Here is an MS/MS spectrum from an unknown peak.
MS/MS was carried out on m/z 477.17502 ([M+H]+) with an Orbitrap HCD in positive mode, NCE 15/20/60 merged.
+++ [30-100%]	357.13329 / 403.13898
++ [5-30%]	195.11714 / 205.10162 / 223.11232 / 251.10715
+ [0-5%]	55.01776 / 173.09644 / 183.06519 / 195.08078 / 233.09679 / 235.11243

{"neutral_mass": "476.1682", "precursor_ion": "C24H29O10+", "fragments": "403.13898 C21H23O8+, 357.13329 C20H21O6+, 251.10715 C17H15O2+", "formula": "C24H28O10", "rdbe": "11", "groups": "ester; lactone; alcohol; methoxy; furan", "smiles": "C1(O)(C(=O)OC)C(OC(C)=O)CCC2C3(CC(c4ccoc4)OC3=O)C(C)=CCC21C(=O)OC"}
